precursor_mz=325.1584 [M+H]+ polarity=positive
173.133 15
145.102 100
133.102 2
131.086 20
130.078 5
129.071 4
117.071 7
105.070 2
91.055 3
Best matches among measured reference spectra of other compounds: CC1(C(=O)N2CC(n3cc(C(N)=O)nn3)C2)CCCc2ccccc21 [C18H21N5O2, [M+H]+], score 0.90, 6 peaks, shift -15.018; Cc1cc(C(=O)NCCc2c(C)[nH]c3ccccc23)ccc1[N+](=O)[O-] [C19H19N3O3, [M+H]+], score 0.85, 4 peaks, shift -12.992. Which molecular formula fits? C16H24N2O3S. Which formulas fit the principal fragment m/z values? 173.133 C13H17+, 145.102 C11H13+, 131.086 C10H11+, 130.078 C10H10+, 129.071 C10H9+, 117.071 C9H9+, 91.055 C7H7+. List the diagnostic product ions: 91.055 = benzyl/tropylium. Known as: 1-[4-(propan-2-yl)phenyl]-N-(2-sulfamoylethyl)cyclobutane-1-carboxamide. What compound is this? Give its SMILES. CC(C)c1ccc(C2(C(=O)NCCS(N)(=O)=O)CCC2)cc1. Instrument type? Bruker timsTOF Pro 2. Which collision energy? 40 eV. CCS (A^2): 180.7.
